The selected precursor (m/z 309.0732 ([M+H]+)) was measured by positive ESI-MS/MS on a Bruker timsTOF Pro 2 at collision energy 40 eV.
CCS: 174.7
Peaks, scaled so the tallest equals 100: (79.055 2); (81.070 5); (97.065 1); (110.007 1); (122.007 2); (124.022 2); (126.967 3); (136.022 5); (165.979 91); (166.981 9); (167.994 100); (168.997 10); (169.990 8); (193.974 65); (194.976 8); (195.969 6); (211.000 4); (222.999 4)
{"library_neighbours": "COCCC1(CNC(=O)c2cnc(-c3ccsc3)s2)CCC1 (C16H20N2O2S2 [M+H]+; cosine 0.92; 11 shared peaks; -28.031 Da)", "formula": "C14H16N2O2S2", "precursor_ion": "C14H17N2O2S2+", "name": "N-[2-(oxolan-2-yl)ethyl]-2-(thiophen-3-yl)-1,3-thiazole-5-carboxamide", "smiles": "O=C(NCCC1CCCO1)c1cnc(-c2ccsc2)s1"}
